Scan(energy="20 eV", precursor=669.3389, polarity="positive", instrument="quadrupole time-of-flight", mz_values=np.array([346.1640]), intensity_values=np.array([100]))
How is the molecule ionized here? [2M+Na]+
Monoisotopic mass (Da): 323.1746
Neutral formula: C18H21N5O
Peak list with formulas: 346.1640 C18H21N5NaO+
